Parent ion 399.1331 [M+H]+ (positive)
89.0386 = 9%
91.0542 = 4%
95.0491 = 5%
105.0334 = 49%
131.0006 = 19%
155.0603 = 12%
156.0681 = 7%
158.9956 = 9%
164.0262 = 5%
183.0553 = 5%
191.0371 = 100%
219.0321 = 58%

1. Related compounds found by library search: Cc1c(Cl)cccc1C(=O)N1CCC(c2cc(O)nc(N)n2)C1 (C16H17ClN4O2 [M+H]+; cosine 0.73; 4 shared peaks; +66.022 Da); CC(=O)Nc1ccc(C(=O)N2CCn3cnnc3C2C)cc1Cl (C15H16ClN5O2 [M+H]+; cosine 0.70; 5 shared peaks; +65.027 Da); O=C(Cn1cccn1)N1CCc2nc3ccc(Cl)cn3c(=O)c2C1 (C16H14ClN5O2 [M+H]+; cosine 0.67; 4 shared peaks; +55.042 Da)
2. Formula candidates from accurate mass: C19H19ClN6O2 (+0.1 ppm), C9H16F6N8O3 (+2.2 ppm), C15H26O10S (+2.9 ppm); 81 CHNOPSFCl formulas within 5 ppm
3. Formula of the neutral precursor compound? C19H19ClN6O2
4. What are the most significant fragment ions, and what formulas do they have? 219.0321 C11H8ClN2O+; 191.0371 C10H8ClN2+; 105.0334 C7H5O+
5. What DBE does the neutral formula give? 13
6. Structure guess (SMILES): Cn1ncc2c1CCN(C(=O)c1ccc(Cn3cc(Cl)cn3)cc1)C2C(N)=O
7. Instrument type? Orbitrap ID-X
8. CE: NCE 60%
